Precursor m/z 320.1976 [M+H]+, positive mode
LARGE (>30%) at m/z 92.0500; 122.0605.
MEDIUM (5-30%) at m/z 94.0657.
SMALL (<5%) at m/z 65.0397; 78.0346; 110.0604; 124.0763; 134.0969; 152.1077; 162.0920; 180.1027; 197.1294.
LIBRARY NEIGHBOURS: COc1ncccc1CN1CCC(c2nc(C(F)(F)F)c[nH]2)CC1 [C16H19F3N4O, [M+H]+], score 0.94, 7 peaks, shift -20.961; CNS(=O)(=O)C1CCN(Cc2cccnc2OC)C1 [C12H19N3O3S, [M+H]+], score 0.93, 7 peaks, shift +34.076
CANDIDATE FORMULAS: C17H25N3O3 (+2.3 ppm), C15H27F2N3S (+3.0 ppm), C16H30ClNO3 (-3.4 ppm), C11H26N7O2P (+5.5 ppm), C14H26F5NO (-9.8 ppm); 17 CHNOPSFCl formulas within 10 ppm
FORMULA: C17H25N3O3
FRAGMENTS: 180.1027 C10H14NO2+; 152.1077 C9H14NO+; 122.0605 C7H8NO+; 94.0657 C6H8N+; 92.0500 C6H6N+
SMILES: COc1ncccc1CN1CCC(C2OCCC2C(N)=O)CC1
INSTRUMENT: Bruker timsTOF Pro 2
COLLISION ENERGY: 40 eV
CCS: 176.1
